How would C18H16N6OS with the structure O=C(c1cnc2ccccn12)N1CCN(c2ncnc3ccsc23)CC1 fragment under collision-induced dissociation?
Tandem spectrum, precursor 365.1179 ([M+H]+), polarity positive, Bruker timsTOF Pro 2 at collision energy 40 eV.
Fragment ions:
>30%: m/z 145.0404
5-30%: m/z 214.0986, 247.0658, 204.0602, 188.0830
<5%: m/z 178.0444, 117.0457, 205.0566, 365.1189, 151.0334
CCS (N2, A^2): 188.0
